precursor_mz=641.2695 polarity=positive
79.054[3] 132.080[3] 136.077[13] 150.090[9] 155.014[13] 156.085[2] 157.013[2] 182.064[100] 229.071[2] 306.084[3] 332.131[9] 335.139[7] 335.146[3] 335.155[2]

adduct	[2M+Na]+
neutral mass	309.1399
formula	C16H23NO3S
precursor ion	C32H46N2NaO6S2+
fragments	155.014 C5H8NaO2S+; 150.090 C9H12NO+
smiles	Cc1cccc(C(=O)N2CCCC(CS(C)(=O)=O)C2)c1C
name	1-(2,3-dimethylbenzoyl)-3-(methanesulfonylmethyl)piperidine
instrument	Bruker timsTOF Pro 2
collision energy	60 eV
ccs	233.8
